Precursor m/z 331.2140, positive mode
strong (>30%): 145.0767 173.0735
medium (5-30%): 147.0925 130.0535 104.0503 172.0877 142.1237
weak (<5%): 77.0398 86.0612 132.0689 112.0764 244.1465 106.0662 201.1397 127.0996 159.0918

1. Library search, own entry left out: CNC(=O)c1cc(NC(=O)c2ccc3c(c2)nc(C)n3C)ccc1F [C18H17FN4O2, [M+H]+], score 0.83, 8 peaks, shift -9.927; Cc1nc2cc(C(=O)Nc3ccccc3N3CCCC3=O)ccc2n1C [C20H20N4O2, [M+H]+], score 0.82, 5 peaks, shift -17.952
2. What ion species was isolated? [M+H]+
3. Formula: C18H26N4O2
4. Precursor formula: C18H27N4O2+
5. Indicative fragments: 77.0398 = phenyl
6. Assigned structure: Cc1nc2ccc(C(=O)NC(C)(C)CN3CCOCC3)cc2n1C
7. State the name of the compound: 1,2-dimethyl-N-[2-methyl-1-(morpholin-4-yl)propan-2-yl]-1H-1,3-benzodiazole-6-carboxamide
8. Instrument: Bruker timsTOF Pro 2
9. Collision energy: 60 eV
10. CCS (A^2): 186.3
